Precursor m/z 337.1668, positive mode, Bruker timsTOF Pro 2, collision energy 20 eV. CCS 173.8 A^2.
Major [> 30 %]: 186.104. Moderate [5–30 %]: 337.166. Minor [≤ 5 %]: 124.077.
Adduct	[M+H]+
Candidate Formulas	C10H22FN8O2P (+2.3 ppm), C19H20N4O2 (+2.7 ppm), C9H18F2N10O2 (+3.9 ppm), C11H24N6O4S (+4.6 ppm), C24H20N2 (-9.3 ppm); 43 CHNOPSFCl formulas within 10 ppm
Formula	C19H20N4O2
Fragments	186.104 C11H12N3+
Smiles	COc1ccccc1NC(=O)CNc1cc(-n2cccn2)ccc1C
Name	N-(2-methoxyphenyl)-2-{[2-methyl-5-(1H-pyrazol-1-yl)phenyl]amino}acetamide
